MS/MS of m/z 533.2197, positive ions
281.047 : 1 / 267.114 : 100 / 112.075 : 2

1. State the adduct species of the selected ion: [2M+H]+
2. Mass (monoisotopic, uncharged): 266.1067
3. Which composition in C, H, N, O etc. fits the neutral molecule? C13H15FN2O3
4. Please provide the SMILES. CC1CC(=O)NC(C(=O)Nc2cccc(F)c2O)C1
5. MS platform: Bruker timsTOF Pro 2
6. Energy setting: 20 eV
7. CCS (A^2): 209.7
